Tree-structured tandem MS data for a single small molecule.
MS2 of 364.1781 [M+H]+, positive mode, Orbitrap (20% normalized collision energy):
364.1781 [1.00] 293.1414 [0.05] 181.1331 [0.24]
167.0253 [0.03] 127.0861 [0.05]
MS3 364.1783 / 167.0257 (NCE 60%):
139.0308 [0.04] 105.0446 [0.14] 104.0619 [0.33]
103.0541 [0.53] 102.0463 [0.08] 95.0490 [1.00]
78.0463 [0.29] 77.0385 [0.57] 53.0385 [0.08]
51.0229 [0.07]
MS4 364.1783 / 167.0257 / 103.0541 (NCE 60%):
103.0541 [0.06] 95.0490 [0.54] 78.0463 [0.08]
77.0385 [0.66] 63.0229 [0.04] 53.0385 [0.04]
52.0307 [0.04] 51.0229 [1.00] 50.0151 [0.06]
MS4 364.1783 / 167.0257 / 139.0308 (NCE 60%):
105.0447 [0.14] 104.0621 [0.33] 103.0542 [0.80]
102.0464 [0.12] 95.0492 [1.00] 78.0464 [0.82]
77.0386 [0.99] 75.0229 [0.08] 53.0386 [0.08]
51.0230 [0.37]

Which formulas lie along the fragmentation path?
C19H27ClN3O2+, minus C10H19N3O gives C9H8ClO+, minus CHClO gives C8H7+
C19H27ClN3O2+, minus C10H19N3O gives C9H8ClO+, minus CO gives C8H8Cl+
What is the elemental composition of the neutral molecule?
C19H26ClN3O2
Which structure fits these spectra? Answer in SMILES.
Cc1cc(Cl)c(C(=O)NC2CCN(C3CCN(C)C3=O)CC2)cc1C
